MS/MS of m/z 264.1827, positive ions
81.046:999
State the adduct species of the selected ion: [M+H]+. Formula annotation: C13H21N5O. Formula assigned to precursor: C13H22N5O+. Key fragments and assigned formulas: 81.046 C4H5N2+. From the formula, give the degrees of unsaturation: 6. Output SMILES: CCCc1nnc(NCc2cnn(C(C)(C)C)c2)o1. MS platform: Bruker timsTOF Pro 2. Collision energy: 60 eV.
